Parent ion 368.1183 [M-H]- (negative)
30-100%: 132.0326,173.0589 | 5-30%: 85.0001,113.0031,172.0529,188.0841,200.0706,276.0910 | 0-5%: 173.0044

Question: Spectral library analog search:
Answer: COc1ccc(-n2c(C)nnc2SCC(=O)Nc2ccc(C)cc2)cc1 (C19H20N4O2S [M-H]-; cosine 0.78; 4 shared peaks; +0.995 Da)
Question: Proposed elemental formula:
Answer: C18H19N5O2S
Question: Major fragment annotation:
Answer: 188.0841 C10H10N3O-; 172.0529 C9H6N3O-; 85.0001 C3H3NS-
Question: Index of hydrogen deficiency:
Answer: 12
Question: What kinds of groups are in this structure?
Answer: amide; methoxy; thioether; benzene ring; pyridine
Question: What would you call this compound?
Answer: 2-{[4-(4-methoxyphenyl)-5-methyl-4H-1,2,4-triazol-3-yl]sulfanyl}-N-[(pyridin-3-yl)methyl]acetamide
Question: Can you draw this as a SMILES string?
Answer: COc1ccc(-n2c(C)nnc2SCC(=O)NCc2cccnc2)cc1
Question: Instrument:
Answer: Bruker timsTOF Pro 2
Question: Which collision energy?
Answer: 60 eV
Question: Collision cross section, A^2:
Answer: 193.9
